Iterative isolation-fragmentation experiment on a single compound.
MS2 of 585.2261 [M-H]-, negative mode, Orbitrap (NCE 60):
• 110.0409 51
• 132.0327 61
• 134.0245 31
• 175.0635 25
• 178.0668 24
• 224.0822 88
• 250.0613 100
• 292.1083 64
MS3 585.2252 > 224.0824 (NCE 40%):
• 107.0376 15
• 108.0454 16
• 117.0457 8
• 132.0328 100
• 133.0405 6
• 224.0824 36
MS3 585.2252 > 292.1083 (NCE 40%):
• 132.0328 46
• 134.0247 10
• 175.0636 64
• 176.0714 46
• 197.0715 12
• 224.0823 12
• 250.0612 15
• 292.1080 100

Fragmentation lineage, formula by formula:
C31H30FN6O5- -(C18H20FN3O4)-> C13H10N3O-
C31H30FN6O5- -(C14H16FN3O3)-> C17H14N3O2-
FORMULA	C31H31FN6O5
NAME	Tyrosine kinase inhibitor
SMILES	O=C(NCCN1CCOCC1)c1cc2c(Oc3ccc(NC(=O)C4(C(=O)Nc5ccc(F)cc5)CC4)cc3)ccnc2[nH]1
